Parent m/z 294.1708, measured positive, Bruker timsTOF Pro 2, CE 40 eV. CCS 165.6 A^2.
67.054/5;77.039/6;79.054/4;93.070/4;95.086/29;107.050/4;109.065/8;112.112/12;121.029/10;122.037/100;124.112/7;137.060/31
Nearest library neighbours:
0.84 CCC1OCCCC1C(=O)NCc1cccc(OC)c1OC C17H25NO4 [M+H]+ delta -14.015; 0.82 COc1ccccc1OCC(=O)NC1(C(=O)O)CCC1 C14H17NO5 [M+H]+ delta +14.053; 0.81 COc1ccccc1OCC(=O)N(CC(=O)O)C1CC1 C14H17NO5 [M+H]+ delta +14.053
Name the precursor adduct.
[M+H]+
What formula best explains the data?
C16H23NO4
Peak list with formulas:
137.060 C8H9O2+, 124.112 C8H14N+, 122.037 C7H6O2+, 121.029 C7H5O2+, 112.112 C7H14N+, 109.065 C7H9O+, 95.086 C7H11+, 77.039 C6H5+
Are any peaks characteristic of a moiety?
77.039 = phenyl
Substructures:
amide, alcohol, methoxy, benzene ring
Compound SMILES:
COc1ccccc1OCC(=O)NC1CCCC1(C)CO
